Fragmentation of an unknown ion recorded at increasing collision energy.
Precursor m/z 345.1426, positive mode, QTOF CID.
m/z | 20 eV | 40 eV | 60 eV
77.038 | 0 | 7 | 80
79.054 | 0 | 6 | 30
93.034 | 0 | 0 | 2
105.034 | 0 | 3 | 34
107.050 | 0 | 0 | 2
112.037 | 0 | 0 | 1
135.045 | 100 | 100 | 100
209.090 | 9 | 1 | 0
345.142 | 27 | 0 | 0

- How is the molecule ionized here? [M+H]+
- Determine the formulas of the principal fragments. 135.045 C8H7O2+, 105.034 C7H5O+, 79.054 C6H7+, 77.038 C6H5+
- Which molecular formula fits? C16H19F3N2O3
- Structure, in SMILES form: CCN(Cc1cccc2c1OCO2)C1CCN(CC(F)(F)F)C1=O
